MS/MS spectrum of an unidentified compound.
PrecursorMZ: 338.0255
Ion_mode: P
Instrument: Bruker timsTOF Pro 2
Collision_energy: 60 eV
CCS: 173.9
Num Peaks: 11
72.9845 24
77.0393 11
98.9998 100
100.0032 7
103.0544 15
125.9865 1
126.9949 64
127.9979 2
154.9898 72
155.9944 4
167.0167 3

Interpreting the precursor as [M+H]+ gives M = 338.0255 - 1.0073, i.e. 337.0182 Da.
Elemental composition C15H12ClNO4S (+2.0 ppm, RDBE 10), picked from 102 formulas within 10 ppm.
Key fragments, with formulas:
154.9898 C7H4ClO2+, loss of C8H9NO2S
126.9949 C6H4ClO+, loss of C9H9NO3S
103.0544 C8H7+, loss of C7H6ClNO4S
98.9998 C5H4Cl+, loss of C10H9NO4S
77.0393 C6H5+, loss of C9H8ClNO4S; phenyl
Fragment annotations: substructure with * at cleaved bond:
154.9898 *C(=O)c1cc(Cl)ccc1O
126.9949 *c1cc(Cl)ccc1O
77.0393 *c1ccccc1*
Everything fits 5-chloro-N-(1,1-dioxo-2,3-dihydro-1lambda6-benzothiophen-3-yl)-2-hydroxybenzamide, C15H12ClNO4S, SMILES O=C(NC1CS(=O)(=O)c2ccccc21)c1cc(Cl)ccc1O.
